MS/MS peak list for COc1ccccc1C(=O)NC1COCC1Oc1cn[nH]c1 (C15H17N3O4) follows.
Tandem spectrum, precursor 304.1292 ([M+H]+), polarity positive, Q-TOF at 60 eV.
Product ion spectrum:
mz,intensity,formula
77.039,100,C6H5+
79.055,8,C6H7+
92.026,45,
105.034,6,C7H5O+
107.049,3,C7H7O+
120.021,7,
135.044,75,C8H7O2+
